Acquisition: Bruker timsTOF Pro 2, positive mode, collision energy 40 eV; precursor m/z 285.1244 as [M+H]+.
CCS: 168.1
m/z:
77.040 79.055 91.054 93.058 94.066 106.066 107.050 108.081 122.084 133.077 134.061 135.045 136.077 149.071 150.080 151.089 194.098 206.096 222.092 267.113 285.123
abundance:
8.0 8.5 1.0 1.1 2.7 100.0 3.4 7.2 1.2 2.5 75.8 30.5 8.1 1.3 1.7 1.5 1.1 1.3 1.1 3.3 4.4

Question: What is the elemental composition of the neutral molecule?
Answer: C16H16N2O3
Question: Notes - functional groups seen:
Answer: carboxylic acid; amide; benzene ring; pyridine
Question: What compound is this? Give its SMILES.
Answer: Cc1ccc(C(=O)NCc2cccc(C(=O)O)c2)c(C)n1
Question: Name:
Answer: 3-{[(2,6-dimethylpyridin-3-yl)formamido]methyl}benzoic acid
